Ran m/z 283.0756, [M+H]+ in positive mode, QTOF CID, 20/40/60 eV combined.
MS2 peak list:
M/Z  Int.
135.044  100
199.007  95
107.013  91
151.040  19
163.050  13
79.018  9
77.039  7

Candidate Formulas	C9H12F6O3 (-2.6 ppm), C12H14N2O4S (+3.2 ppm), C11H19ClO4S (-3.3 ppm), C14H15ClO4 (+8.6 ppm); 43 CHNOPSFCl formulas within 10 ppm
Formula	C12H14N2O4S
Diagnostic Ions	77.039 = phenyl
Smiles	CN(CCC#N)S(=O)(=O)c1ccc2c(c1)OCCO2
